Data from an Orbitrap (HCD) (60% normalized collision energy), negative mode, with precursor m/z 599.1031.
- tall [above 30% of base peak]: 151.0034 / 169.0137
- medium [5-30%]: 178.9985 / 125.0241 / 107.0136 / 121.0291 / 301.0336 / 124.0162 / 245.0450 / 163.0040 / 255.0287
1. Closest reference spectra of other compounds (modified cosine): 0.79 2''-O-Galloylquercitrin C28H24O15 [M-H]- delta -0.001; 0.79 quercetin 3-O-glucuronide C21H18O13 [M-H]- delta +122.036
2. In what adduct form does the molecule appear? [M-H]-
3. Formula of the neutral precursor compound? C28H24O15
4. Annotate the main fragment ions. 178.9985 C8H3O5-, 169.0137 C7H5O5-, 151.0034 C7H3O4-, 125.0241 C6H5O3-, 107.0136 C6H3O2-
5. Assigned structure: CC1OC(Oc2c(-c3ccc(O)c(O)c3)oc3cc(O)cc(O)c3c2=O)C(O)C(OC(=O)c2cc(O)c(O)c(O)c2)C1O
6. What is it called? 3''-Galloylquercitrin
